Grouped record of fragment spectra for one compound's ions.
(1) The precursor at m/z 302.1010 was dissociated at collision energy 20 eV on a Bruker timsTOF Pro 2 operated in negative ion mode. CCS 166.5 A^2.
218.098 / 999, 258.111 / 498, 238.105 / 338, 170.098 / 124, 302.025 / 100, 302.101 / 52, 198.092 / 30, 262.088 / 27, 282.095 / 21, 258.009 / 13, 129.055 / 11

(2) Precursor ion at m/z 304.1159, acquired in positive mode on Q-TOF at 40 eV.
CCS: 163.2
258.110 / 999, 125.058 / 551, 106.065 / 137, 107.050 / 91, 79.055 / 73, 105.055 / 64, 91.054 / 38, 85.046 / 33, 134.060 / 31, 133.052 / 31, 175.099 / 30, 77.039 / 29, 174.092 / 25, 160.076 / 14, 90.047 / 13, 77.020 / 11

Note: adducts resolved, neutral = 303.1083 from 302.1010 as [M-H]-, 303.1086 from 304.1159 as [M+H]+.
1. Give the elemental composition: C14H16F3NO3
2. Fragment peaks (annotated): from the [M-H]- precursor, 258.111 C13H15F3NO-; 238.105 C13H14F2NO-; 218.098 C13H13FNO-; 170.098 C12H12N-
3. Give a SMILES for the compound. CC(C)(CC(F)(F)F)C(=O)Nc1cccc(CC(=O)O)c1
